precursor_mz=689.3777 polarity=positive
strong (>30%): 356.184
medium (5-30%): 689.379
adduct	[2M+Na]+
neutral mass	333.1940
formula	C19H27NO4
fragments	356.184 C19H27NNaO4+
instrument	Bruker timsTOF Pro 2
collision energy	20 eV
ccs	257.8
